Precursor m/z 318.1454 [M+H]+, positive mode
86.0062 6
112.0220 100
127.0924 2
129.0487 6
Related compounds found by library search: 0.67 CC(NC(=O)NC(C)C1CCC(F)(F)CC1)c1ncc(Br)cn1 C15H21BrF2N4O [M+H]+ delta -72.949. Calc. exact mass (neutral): 317.1373. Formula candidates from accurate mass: C10H25Cl2N5O2 (-1.3 ppm), C9H16F5N7 (-1.9 ppm), C14H21F2N3OS (+2.5 ppm), C13H23N3O4S (-8.8 ppm); 41 CHNOPSFCl formulas within 10 ppm. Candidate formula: C14H21F2N3OS. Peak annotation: 112.0220 C5H6NS+; 86.0062 C3H4NS+. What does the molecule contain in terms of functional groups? urea, thiazole. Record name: 1-[1-(4,4-difluorocyclohexyl)ethyl]-3-[(1S)-1-(1,3-thiazol-2-yl)ethyl]urea. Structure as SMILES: C1(C(C)NC(=O)NC(C)c2nccs2)CCC(F)(F)CC1. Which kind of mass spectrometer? Bruker timsTOF Pro 2. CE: 40 eV. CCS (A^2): 175.2.
